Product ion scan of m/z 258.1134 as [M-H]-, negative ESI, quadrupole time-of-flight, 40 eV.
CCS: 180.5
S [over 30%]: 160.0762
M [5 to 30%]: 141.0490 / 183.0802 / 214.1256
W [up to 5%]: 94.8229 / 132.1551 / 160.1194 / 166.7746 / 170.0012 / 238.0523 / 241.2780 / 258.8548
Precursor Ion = C15H16NO3-
Formula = C15H17NO3
Rdbe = 8
Smiles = O=C(O)C1CCN(C(=O)c2ccc3c(c2)CCC3)C1
